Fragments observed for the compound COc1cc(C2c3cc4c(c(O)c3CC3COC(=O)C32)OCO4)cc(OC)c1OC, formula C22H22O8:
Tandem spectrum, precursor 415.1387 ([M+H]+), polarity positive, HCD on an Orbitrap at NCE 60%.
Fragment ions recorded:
68.9970 : 3
91.0543 : 6
105.0699 : 16
115.0544 : 17
117.0700 : 24
119.0856 : 3
129.0700 : 4
131.0493 : 32
133.0650 : 3
143.0494 : 4
145.0650 : 100
159.0443 : 21
161.0599 : 4
171.0445 : 6
173.0602 : 30
175.0396 : 4
189.0549 : 36
201.0550 : 12
203.0707 : 4
